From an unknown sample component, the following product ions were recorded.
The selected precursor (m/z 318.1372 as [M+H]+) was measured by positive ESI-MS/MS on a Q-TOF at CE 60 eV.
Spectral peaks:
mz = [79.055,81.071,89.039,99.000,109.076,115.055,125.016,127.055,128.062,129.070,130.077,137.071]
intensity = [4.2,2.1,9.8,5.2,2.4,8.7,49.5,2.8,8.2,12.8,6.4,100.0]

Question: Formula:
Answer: C17H20ClN3O
Question: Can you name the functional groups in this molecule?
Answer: amide, benzene ring, pyrazole, aryl chloride
Question: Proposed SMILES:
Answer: Cc1nn(C)c(C)c1C(=O)N1CC(Cc2ccccc2Cl)C1
